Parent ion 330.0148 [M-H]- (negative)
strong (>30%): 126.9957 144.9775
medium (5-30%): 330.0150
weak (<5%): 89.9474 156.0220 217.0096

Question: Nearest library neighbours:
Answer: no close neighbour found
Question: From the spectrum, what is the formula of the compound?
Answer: C12H14ClN3O2S2
Question: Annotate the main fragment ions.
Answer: 217.0096 C9H10ClO2S-, 126.9957 C6H4ClO-
Question: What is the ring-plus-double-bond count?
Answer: 7
Question: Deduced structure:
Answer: CNc1nnc(SCC(O)COc2ccc(Cl)cc2)s1
Question: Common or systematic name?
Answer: 1-(4-chlorophenoxy)-3-{[5-(methylamino)-1,3,4-thiadiazol-2-yl]sulfanyl}propan-2-ol
Question: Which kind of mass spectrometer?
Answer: Bruker timsTOF Pro 2
Question: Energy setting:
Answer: 20 eV
Question: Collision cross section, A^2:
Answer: 173.9
